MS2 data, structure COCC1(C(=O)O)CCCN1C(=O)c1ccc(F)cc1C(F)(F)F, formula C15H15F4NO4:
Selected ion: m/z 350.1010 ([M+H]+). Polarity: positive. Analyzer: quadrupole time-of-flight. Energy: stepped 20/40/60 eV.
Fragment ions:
82.0653 ... 0.02
114.0916 ... 0.07
163.0172 ... 0.44
191.0122 ... 1.00
304.0961 ... 0.25
318.0752 ... 0.40
350.1014 ... 0.07
CCS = 163.4
